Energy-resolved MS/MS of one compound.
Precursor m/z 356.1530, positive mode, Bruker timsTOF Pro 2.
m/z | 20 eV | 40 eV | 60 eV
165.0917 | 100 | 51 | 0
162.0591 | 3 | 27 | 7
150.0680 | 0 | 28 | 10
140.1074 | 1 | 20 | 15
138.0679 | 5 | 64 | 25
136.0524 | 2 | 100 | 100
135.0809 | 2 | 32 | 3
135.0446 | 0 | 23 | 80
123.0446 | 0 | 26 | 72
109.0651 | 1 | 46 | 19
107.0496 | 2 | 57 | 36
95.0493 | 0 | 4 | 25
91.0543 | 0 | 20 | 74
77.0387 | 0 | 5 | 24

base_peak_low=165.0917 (C10H13O2+); base_peak_high=136.0524 (C8H8O2+)
1. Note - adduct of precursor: [M+H]+
2. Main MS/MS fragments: 165.0917 C10H13O2+; 162.0591 C6H12NO2S+; 150.0680 C9H10O2+; 140.1074 C8H14NO+; 138.0679 C8H10O2+; 136.0524 C8H8O2+; 135.0809 C9H11O+; 135.0446 C8H7O2+
3. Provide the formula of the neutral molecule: C17H25NO5S
4. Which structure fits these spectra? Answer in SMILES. c1(OC(C)C(=O)N(CC)C2CCS(=O)(=O)C2)ccc(C)cc1OC
